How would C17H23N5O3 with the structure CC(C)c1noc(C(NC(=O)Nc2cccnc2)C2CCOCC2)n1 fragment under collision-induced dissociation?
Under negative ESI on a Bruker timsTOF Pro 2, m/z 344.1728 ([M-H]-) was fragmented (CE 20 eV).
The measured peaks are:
344.1732 (90)
181.0618 (1000)
155.0821 (46)
93.0470 (257)
Collision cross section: 193.0
